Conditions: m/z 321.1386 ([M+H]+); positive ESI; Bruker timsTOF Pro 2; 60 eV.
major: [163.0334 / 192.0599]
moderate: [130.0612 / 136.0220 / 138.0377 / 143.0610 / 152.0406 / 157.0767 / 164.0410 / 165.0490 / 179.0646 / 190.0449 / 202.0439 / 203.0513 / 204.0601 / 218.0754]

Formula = C15H20N4O2S
Smiles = Cc1sc2ncnc(N3CC(OC(=O)NC(C)C)C3)c2c1C
